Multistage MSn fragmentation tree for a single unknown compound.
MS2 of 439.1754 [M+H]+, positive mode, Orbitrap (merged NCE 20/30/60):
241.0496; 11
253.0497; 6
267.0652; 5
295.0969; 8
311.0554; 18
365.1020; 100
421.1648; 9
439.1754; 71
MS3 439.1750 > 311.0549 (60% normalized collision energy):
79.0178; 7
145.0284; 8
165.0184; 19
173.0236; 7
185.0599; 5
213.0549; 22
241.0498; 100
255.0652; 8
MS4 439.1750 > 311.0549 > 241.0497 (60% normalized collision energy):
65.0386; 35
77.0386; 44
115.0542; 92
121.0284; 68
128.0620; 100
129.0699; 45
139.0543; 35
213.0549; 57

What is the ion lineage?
C25H27O7+ -(C8H16O)-> C17H11O6+ -(C3H2O2)-> C14H9O4+
1. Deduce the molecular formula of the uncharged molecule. C25H26O7
2. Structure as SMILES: C=C(C)C(O)Cc1c(O)cc(O)c2c(=O)c(CC=C(C)C)c(-c3ccc(O)cc3O)oc12
